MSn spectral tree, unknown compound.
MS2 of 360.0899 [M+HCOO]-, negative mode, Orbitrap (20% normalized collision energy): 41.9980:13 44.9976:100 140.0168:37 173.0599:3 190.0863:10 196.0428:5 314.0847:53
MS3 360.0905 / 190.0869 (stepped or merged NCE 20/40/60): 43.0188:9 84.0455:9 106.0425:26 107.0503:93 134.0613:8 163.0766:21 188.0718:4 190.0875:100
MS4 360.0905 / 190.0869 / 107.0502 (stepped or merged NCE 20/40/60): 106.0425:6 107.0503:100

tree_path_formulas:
C18H18NO5S-, minus C7H6O3S gives C11H12NO2-
{"formula": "C17H17NO3S", "smiles": "O=C(Cc1cccs1)NCCC(O)c1cc2ccccc2o1"}
